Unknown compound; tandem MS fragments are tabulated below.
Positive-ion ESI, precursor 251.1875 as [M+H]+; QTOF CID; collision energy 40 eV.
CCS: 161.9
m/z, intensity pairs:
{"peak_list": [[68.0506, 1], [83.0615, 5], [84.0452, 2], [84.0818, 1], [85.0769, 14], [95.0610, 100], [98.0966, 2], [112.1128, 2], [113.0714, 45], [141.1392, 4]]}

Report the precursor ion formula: C13H23N4O+
What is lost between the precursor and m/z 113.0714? C8H14N2
Chemical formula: C13H22N4O
Calculate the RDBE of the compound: 5
Proposed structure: CC(C)CC1C(=O)NCCN1Cc1ccnn1C
